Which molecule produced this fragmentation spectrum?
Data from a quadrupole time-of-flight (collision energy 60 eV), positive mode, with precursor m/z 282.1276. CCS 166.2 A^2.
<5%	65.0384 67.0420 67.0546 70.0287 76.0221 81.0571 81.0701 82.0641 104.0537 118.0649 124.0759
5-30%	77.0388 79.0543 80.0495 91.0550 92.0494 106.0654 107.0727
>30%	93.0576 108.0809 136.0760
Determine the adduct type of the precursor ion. [M+H]+
Monoisotopic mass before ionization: 281.1198
Elemental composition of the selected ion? C13H20N3O2S+
Main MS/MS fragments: 136.0760 C8H10NO+; 108.0809 C7H10N+; 107.0727 C7H9N+; 106.0654 C7H8N+; 104.0537 C4H10NS+; 93.0576 C6H7N+; 92.0494 C6H6N+; 80.0495 C5H6N+
Which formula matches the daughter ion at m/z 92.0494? C6H6N+
From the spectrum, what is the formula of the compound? C13H19N3O2S
Unsaturation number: 6
Which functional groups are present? urea; thioether; pyridine
Propose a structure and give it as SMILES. Cc1cc(C)c(CNC(=O)N2CCSCC2)c(=O)[nH]1
